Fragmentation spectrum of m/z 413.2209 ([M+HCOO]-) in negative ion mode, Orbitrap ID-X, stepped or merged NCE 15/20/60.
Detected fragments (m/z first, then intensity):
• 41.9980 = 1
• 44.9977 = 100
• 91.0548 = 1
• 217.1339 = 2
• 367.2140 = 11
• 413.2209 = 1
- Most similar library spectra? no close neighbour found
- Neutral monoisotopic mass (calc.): 368.2212
- Formulas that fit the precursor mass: C18H29FN4O3 (+0.9 ppm), C17H36O6S (-1.5 ppm), C18H37FO2S2 (+2.2 ppm), C13H30ClFN8O (+3.2 ppm), C21H28N4O2 (+4.0 ppm); 17 CHNOPSFCl formulas within 5 ppm
- Identify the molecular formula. C21H28N4O2
- Key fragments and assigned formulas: 367.2140 C21H27N4O2-
- Translate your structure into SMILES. Cc1ccccc1C(=O)NC1CCN(C(=O)c2cnn(C(C)(C)C)c2)CC1
